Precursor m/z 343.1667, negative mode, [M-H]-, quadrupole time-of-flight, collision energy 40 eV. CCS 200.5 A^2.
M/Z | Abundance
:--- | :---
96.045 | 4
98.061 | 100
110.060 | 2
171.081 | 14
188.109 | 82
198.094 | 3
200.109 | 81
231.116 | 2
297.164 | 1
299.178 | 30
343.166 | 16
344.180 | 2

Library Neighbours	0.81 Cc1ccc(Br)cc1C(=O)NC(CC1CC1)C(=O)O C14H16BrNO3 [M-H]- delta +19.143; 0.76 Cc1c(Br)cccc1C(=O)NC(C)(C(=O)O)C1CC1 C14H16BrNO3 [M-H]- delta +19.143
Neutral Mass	344.1736
Candidate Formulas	C19H24N2O4 (+1.1 ppm), C13H25N6O3P (+4.1 ppm), C20H25FN2S (+5.0 ppm), C9H23ClF2N10 (-7.0 ppm); 51 CHNOPSFCl formulas within 10 ppm
Formula	C19H24N2O4
Fragments	200.109 C13H14NO-, 188.109 C12H14NO-, 98.061 C5H8NO-
Smiles	O=C(O)C1CCN(C(=O)c2ccc(CN3CCCCC3=O)cc2)CC1
